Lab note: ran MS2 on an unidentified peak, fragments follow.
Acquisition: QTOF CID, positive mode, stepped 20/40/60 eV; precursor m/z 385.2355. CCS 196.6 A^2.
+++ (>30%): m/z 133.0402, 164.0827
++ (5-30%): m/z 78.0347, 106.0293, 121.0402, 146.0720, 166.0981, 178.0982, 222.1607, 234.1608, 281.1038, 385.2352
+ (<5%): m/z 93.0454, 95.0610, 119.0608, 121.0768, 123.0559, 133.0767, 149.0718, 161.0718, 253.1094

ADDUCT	[M+H]+
FORMULA	C20H28N6O2
SMILES	CNC(=O)c1cccnc1NCC1CC(=O)N(C(C)(C)C)C1c1cnn(C)c1
